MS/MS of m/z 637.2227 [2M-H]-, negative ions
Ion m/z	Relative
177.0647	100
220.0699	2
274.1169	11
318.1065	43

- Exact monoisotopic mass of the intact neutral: 319.1144
- what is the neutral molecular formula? C13H16F3N3O3
- What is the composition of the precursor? C26H31F6N6O6-
- RDB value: 6
- Structural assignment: CC(C)n1ncc(C(=O)N2CCC(C(=O)O)C2)c1C(F)(F)F
- Which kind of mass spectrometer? Bruker timsTOF Pro 2
- Energy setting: 60 eV
- CCS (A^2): 232.2
